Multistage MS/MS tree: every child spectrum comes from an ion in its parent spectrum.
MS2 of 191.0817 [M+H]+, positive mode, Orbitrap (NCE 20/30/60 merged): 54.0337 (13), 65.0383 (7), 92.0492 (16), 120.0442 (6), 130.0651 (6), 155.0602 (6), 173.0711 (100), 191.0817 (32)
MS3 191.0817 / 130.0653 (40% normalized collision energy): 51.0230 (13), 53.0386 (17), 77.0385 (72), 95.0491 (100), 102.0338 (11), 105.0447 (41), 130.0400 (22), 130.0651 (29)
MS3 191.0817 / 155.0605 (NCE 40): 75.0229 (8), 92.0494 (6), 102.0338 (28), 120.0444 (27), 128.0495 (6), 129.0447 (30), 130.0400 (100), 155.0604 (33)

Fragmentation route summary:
C10H11N2O2+, minus CH3NO2 gives C9H8N+
C10H11N2O2+, minus H4O2 gives C10H7N2+
- Neutral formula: C10H10N2O2
- Which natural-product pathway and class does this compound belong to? Alkaloids / Anthranilic acid alkaloids
- Substance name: Chrysogine
- Candidate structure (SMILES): CC(O)c1nc(=O)c2ccccc2[nH]1
